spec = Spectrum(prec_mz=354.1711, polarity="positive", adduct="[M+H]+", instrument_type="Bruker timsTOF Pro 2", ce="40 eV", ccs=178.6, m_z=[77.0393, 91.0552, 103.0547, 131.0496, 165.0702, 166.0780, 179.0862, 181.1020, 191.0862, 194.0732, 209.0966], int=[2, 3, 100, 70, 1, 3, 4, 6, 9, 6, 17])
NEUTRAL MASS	353.1627
PRECURSOR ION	C21H24NO4+
FRAGMENTS	209.0966 C15H13O+, 131.0496 C9H7O+, 103.0547 C8H7+
DIAGNOSTIC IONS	91.0552 = benzyl/tropylium
FORMULA	C21H23NO4
RDBE	11
GROUPS	carboxylic acid, amide, benzene ring, morpholine
NAME	2-{4-[2-(2-phenylethyl)benzoyl]morpholin-2-yl}acetic acid
SMILES	C1(CC(=O)O)CN(C(=O)c2ccccc2CCc2ccccc2)CCO1
